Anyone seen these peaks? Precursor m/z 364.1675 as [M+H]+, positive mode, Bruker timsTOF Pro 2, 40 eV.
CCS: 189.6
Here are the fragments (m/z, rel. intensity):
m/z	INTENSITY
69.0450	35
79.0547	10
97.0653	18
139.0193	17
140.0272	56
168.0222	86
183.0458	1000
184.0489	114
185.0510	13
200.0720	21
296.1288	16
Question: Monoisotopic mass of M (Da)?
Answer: 363.1594
Question: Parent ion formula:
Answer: C18H23FN3O4+
Question: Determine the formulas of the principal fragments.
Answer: 183.0458 C9H8FO3+; 69.0450 C3H5N2+
Question: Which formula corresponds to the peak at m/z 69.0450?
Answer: C3H5N2+
Question: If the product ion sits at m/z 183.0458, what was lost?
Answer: C9H15N3O
Question: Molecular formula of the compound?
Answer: C18H22FN3O4
Question: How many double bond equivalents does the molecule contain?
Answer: 9
Question: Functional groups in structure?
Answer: amide; alcohol; methoxy; benzene ring; imidazole; aryl fluoride
Question: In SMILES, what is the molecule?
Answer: COc1ccc(F)c(C(=O)NC2CC(Cn3ccnc3)CC2O)c1OC
